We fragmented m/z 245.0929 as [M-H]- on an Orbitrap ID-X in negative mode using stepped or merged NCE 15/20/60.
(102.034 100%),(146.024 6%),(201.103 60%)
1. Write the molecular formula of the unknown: C13H14N2O3
2. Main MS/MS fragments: 201.103 C12H13N2O-
3. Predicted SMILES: n1(CC(C)C)nc(C(=O)O)c2ccccc2c1=O
